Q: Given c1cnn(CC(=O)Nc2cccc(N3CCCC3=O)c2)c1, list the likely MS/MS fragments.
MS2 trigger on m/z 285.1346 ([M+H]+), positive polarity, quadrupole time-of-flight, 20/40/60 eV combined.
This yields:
strong (>30%): 81.045 [C4H5N2+] 177.103 [C10H13N2O+] 189.103 [C11H13N2O+] 285.135 [C15H17N4O2+]
medium (5-30%): 106.065 [C7H8N+] 267.125 [C15H15N4O+]
